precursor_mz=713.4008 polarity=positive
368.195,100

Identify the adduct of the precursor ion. [2M+Na]+
Molecule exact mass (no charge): 345.2052
Best-fit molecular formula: C19H27N3O3
Elemental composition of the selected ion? C38H54N6NaO6+
Instrument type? Bruker timsTOF Pro 2
Which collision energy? 60 eV
CCS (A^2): 273.4
